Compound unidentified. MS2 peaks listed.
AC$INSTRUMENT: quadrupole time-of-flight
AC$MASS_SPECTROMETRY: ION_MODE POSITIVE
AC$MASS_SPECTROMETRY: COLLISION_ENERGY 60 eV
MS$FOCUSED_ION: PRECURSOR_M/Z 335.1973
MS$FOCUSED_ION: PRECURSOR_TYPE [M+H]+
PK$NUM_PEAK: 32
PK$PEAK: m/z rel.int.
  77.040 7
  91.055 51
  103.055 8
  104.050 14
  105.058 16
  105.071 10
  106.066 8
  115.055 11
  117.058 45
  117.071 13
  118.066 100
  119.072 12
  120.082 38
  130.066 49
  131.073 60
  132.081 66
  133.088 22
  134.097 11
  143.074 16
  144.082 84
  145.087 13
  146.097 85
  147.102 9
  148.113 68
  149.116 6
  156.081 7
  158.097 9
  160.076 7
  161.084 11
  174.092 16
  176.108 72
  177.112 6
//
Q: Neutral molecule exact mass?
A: 334.1893
Q: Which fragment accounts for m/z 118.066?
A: C8H8N+
Q: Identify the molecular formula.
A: C18H26N2O4
Q: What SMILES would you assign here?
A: O=C(CCc1ccccc1N1CCOCC1)N1CCOC(CO)C1
